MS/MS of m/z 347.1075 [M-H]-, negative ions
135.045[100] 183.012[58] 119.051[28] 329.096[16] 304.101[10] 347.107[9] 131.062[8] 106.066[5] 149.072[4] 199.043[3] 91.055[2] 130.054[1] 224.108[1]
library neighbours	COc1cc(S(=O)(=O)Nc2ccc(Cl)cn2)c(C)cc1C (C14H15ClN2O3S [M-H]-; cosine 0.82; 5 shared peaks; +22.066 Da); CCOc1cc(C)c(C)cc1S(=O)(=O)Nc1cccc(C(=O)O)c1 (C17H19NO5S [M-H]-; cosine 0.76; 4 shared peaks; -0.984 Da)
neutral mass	348.1144
candidate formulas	C17H20N2O4S (+1.1 ppm), C10H23ClFN4O4P (+5.3 ppm), C8H19F3N8S2 (+6.2 ppm), C11H25ClN2O6S (+7.4 ppm); 92 CHNOPSFCl formulas within 10 ppm
formula	C17H20N2O4S
fragments	329.096 C17H17N2O3S-; 304.101 C16H18NO3S-; 183.012 C8H7O3S-; 149.072 C8H9N2O-; 131.062 C8H7N2-; 119.051 C8H7O-; 106.066 C7H8N-
neutral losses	H2O (water) to 329.096; CHNO (isocyanic acid) to 304.101
rdbe	9
smiles	COc1c(C)cc(C)cc1S(=O)(=O)Nc1cccc(C)c1C(N)=O
instrument	Bruker timsTOF Pro 2
collision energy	40 eV
ccs	178.8
